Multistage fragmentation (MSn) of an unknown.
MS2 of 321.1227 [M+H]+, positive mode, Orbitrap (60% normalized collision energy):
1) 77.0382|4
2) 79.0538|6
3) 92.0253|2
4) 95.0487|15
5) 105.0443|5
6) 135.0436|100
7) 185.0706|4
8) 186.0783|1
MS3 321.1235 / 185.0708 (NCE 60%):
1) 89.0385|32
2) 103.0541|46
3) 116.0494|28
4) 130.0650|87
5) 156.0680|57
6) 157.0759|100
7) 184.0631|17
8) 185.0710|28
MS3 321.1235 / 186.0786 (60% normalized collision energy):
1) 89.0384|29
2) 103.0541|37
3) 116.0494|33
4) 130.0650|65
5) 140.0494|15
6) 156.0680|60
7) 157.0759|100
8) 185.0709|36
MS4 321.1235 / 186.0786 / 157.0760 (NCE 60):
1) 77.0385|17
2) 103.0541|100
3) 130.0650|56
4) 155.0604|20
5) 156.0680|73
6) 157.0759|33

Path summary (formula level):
C19H17N2O3+, minus C8H8O2 gives C11H9N2O+
C19H17N2O3+, minus C8H7O2 gives C11H10N2O+, minus CHO gives C10H9N2+
1. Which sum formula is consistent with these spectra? C19H16N2O3
2. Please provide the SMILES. COc1ccccc1C(=O)N1CCn2c1cc1ccccc1c2=O
3. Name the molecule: 1-(2-methoxybenzoyl)-2,3-dihydroimidazo[1,2-b]isoquinolin-5(1H)-one
